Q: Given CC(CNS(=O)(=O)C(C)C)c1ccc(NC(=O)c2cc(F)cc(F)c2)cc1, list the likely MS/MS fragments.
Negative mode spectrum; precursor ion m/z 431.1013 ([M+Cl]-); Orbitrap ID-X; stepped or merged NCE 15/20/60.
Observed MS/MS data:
(395.123 100%)
(122.028 30%)
(79.981 21%)
(113.020 6%)
(258.073 4%)
(78.973 2%)
(61.970 2%)
(146.061 2%)
